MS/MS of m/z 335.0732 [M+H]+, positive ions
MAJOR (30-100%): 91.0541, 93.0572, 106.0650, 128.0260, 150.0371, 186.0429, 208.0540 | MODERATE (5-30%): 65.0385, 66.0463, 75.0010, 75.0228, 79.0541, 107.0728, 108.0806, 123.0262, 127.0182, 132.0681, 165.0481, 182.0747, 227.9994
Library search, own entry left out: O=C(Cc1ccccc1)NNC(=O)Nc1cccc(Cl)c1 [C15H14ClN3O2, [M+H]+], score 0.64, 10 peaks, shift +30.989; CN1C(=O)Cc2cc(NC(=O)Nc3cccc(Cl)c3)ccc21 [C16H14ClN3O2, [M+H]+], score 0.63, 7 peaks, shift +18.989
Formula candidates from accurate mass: C15H15ClN4OS (+1.2 ppm), C13H20ClN2O2PS (-3.7 ppm), C9H16F2N2O7S (+3.9 ppm), C20H12ClFN2 (-4.1 ppm); 49 CHNOPSFCl formulas within 5 ppm
What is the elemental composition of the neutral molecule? C15H15ClN4OS
Parent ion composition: C15H16ClN4OS+
Assigned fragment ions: 208.0540 C9H10N3OS+; 128.0260 C6H7ClN+; 93.0572 C6H7N+
Substructures: aniline nitrogen; urea; benzene ring; aryl chloride
What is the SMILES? N(NC(=O)Nc1ccc(Cl)cc1)C(=S)Nc1ccc(C)cc1
Which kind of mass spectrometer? Orbitrap ID-X, MSn scans merged into one pseudo-MS2
Energy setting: stepped or merged NCE 15/20/40/60
